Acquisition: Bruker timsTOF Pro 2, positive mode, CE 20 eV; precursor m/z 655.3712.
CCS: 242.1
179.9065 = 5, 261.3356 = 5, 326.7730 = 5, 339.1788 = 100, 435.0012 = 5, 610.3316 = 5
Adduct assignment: [2M+Na]+. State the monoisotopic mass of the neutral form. 316.1899. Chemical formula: C17H24N4O2.
